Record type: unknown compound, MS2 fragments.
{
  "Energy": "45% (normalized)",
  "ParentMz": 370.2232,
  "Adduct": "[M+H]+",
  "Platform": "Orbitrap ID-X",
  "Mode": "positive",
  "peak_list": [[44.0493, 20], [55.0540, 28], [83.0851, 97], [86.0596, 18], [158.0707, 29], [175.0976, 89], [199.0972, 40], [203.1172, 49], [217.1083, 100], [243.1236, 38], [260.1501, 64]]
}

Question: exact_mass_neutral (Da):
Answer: 369.2165
Question: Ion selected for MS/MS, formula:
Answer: C20H28N5O2+
Question: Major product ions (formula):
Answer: 217.1083 C11H13N4O+, 175.0976 C9H11N4+, 83.0851 C6H11+
Question: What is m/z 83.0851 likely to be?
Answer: C6H11+
Question: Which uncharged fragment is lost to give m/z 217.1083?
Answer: C9H15NO
Question: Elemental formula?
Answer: C20H27N5O2
Question: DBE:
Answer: 10
Question: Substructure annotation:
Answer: amide, pyridine, imidazole
Question: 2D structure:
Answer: CC(CC(=O)NCc1cccnc1-n1ccnc1)NC(=O)C1CCCCC1
